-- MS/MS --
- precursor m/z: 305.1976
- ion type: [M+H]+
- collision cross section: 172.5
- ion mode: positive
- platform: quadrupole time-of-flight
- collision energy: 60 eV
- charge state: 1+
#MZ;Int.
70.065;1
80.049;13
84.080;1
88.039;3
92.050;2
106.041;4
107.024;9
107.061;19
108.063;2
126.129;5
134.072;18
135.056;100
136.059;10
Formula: C16H24N4O2
Smiles: CC(C)CC1C(=O)NCCCN1C(=O)c1c[nH]c(C2CC2)n1
Name: 4-(2-cyclopropyl-1H-imidazole-4-carbonyl)-3-(2-methylpropyl)-1,4-diazepan-2-one
